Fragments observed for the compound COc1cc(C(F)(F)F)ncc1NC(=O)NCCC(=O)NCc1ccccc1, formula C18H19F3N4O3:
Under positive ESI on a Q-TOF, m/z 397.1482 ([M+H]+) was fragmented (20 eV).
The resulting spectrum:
m/z 91.0549[31],108.0807[6] <C7H10N+>,179.1187[72],193.0588[100] <C7H8F3N2O+>,205.0979[46],219.0386[67] <C8H6F3N2O2+>,290.0750[19] <C11H11F3N3O3+>,397.1475[16] <C18H20F3N4O3+>
Collision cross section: 252.6
